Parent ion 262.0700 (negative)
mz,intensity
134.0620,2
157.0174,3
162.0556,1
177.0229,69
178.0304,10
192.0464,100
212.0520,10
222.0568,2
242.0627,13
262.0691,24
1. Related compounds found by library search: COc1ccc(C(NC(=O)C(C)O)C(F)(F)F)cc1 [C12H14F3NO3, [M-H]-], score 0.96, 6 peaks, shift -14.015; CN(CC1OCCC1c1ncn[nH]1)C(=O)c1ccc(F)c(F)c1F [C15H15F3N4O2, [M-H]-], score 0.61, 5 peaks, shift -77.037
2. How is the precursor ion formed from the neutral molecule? [M-H]-
3. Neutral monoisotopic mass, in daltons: 263.0769
4. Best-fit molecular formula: C11H12F3NO3
5. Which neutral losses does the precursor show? FH (hydrogen fluoride) to 242.0627
6. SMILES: COc1ccc(C(NC(=O)CO)C(F)(F)F)cc1
7. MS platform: Bruker timsTOF Pro 2
8. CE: 20 eV
